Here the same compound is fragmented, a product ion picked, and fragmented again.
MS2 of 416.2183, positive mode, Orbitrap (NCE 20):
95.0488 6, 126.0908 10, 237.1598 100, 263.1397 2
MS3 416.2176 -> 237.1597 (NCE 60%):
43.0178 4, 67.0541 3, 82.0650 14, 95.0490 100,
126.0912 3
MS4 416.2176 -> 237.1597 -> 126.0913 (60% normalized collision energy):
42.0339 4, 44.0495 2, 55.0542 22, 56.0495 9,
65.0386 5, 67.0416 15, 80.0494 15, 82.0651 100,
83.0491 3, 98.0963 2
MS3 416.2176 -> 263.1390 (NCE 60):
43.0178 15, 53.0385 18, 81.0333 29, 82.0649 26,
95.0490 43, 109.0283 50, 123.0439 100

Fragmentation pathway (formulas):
C22H30N3O5+ -(C9H9NO3)-> C13H21N2O2+ -(C6H9NO)-> C7H12NO+
C22H30N3O5+ -(C8H11NO2)-> C14H19N2O3+
adduct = [M+H]+
formula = C22H29N3O5
smiles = COC(=O)c1c(C)[nH]c(C(=O)N2CCC(CC(=O)NCc3ccc(C)o3)CC2)c1C
